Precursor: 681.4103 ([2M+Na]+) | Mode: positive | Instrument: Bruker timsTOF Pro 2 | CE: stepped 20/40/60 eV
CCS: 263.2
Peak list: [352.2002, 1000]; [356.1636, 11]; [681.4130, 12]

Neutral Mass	329.2103
Formula	C19H27N3O2
Fragments	352.2002 C19H27N3NaO2+
